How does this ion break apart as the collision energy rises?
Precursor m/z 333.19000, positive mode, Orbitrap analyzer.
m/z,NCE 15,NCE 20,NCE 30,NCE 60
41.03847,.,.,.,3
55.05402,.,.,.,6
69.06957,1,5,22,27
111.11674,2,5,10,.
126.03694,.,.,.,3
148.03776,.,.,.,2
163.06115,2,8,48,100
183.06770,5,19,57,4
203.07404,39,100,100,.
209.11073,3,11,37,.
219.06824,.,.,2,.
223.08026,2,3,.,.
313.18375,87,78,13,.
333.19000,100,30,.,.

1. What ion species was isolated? [M+H]+
2. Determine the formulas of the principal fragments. 313.18375 C15H23F2N4O+, 203.07404 C7H9F2N4O+, 183.06770 C7H8FN4O+, 111.11674 C8H15+, 69.06957 C5H9+
3. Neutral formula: C15H23F3N4O
4. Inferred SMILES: CC(C1CCCCC1)N(C)C(=O)Nc1cn(C)nc1C(F)(F)F
